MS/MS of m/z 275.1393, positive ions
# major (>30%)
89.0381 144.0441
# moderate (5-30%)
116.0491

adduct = [M+H]+
formula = C15H18N2O3
rdbe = 8
smiles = CCCCC(NC(=O)c1cc2ccccc2[nH]1)C(=O)O
instrument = Orbitrap ID-X
collision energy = 60% (normalized)
